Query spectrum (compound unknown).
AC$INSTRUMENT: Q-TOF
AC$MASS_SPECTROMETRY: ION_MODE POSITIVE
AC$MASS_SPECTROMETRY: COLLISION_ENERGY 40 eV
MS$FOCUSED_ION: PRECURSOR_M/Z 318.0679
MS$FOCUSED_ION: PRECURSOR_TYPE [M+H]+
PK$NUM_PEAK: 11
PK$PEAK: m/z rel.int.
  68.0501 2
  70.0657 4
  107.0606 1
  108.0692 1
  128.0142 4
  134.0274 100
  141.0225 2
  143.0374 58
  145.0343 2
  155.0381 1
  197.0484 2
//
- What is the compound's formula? C12H16ClN3O3S
- Resolved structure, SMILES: CN(C(=O)CCN1CCCS1(=O)=O)c1ccc(Cl)cn1
